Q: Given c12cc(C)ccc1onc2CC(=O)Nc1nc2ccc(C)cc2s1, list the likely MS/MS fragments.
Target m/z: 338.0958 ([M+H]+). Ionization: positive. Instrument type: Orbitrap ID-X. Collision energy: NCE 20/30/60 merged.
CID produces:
91.0540 42
146.0599 44 C9H8NO+
147.0439 99
164.0706 45
165.0479 999 C8H9N2S+
174.0548 127 C10H8NO2+
191.0273 82 C9H7N2OS+
338.0955 176 C18H16N3O2S+
